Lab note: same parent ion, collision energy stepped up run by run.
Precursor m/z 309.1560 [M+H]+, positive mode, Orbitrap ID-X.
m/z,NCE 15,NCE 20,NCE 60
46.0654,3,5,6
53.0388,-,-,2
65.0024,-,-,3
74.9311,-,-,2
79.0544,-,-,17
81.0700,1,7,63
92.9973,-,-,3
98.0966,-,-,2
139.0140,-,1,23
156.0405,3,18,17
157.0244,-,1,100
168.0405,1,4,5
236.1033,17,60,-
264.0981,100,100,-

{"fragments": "264.0981 C12H14N3O4+; 236.1033 C11H14N3O3+; 156.0405 C5H6N3O3+; 139.0140 C5H3N2O3+; 81.0700 C6H9+; 79.0544 C6H7+", "formula": "C14H20N4O4", "smiles": "c1c(C(=O)NCC2(C(=O)N(C)C)CCCC2)n[nH]c1C(=O)O"}
